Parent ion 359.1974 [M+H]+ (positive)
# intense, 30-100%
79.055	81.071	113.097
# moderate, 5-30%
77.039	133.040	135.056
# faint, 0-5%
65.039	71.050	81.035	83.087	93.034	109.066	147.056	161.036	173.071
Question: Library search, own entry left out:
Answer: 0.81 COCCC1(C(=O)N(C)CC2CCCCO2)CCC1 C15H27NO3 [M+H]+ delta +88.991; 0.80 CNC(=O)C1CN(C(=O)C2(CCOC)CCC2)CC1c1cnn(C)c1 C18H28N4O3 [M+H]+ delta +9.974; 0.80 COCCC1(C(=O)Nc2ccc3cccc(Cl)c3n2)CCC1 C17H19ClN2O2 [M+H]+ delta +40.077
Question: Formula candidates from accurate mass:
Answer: C20H26N2O4 (+2.4 ppm), C15H27ClN6O2 (+4.8 ppm), C13H31N2O7P (+9.0 ppm); 54 CHNOPSFCl formulas within 10 ppm
Question: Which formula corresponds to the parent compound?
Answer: C20H26N2O4
Question: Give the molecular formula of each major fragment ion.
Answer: 113.097 C7H13O+, 81.071 C6H9+, 79.055 C6H7+
Question: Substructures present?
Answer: methoxy, benzene ring
Question: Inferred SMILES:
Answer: COC1(c2nc(-c3ccc(OC4CCOCC4)cc3)no2)CCCCC1
Question: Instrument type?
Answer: Bruker timsTOF Pro 2
Question: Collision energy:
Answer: 60 eV
Question: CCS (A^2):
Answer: 197.7
